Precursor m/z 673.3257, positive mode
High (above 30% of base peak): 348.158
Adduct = [2M+Na]+
Neutral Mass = 325.1678
Formula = C20H23NO3
Instrument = Bruker timsTOF Pro 2
Collision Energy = 60 eV
Ccs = 253.8
